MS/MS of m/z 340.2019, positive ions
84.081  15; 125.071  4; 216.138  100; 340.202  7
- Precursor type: [M+H]+
- Which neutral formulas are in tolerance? C20H25N3O2 (-0.2 ppm), C17H29ClF3N (+1.7 ppm), C15H28F3N3S (-2.9 ppm), C15H25F4N3O (+3.7 ppm); 13 CHNOPSFCl formulas within 5 ppm
- Assigned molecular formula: C20H25N3O2
- Which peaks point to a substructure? 84.081 = tetrahydropyridinium (piperidine type)
- Structural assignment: C(CC(=O)N1CCCC(Oc2nc(C)cc(C)n2)C1)c1ccccc1
- Instrument: Orbitrap ID-X
- Energy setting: NCE 15
